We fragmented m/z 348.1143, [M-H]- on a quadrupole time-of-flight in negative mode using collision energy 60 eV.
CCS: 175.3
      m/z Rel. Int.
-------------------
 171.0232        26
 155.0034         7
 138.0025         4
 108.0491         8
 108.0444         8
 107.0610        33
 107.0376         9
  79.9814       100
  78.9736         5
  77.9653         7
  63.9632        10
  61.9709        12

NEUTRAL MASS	349.1209
PRECURSOR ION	C15H18N5O3S-
FRAGMENTS	171.0232 C6H7N2O2S-, 107.0610 C6H7N2-, 79.9814 H2NO2S-, 63.9632 O2S-, 61.9709 NOS-
FORMULA	C15H19N5O3S
RDBE	9
GROUPS	amide, sulfonamide, pyridine, piperidine, imidazole
SMILES	Cc1ncc(S(N)(=O)=O)cc1C(=O)N1CCCCC1c1ncc[nH]1
